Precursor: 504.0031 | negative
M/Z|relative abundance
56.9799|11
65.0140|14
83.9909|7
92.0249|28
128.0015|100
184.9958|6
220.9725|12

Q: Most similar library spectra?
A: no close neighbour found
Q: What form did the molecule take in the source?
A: [M-H]-
Q: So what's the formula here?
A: C17H12Cl2F3N7O2S
Q: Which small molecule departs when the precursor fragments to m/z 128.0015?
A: C13H8ClF3N4O2S
Q: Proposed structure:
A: CC(NC(=O)c1ncnc(N)c1Cl)c1ncc(C(=O)Nc2cc(C(F)(F)F)c(Cl)cn2)s1
Q: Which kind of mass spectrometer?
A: Orbitrap ID-X
Q: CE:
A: 60% (normalized)
